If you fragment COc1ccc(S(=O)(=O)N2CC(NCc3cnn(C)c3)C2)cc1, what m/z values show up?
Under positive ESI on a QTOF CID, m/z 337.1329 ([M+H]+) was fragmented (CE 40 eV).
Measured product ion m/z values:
Dominant (above 30% of base peak): 95.0616 [C5H7N2+]. Intermediate (5-30%): 96.0602 160.0857. Minor (below 5%): 96.0573 [C4H6N3+].
CCS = 181.4
